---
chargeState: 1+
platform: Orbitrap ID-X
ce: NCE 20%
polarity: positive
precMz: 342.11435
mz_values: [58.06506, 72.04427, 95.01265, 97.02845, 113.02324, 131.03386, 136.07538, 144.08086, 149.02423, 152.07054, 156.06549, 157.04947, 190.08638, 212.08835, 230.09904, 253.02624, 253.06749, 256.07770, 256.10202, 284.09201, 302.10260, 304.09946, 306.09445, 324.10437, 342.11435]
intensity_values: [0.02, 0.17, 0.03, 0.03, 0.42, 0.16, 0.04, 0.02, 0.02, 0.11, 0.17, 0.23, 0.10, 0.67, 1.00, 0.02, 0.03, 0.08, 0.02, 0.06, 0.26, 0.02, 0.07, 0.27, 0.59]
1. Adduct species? [M+H]+
2. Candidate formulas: C12H16FN7O2S (+0.2 ppm), C16H17F2NO5 (-1.2 ppm), C13H20N5O2PS (-1.3 ppm), C9H20ClF4N5S (+2.0 ppm), C17H21F2NS2 (-3.7 ppm); 36 CHNOPSFCl formulas within 5 ppm
3. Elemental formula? C16H17F2NO5
4. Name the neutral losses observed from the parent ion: H2O (water) to 324.10437
5. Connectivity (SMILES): O=C(O)C1(C(=O)N2CCOC(c3cccc(OC(F)F)c3)C2)CC1
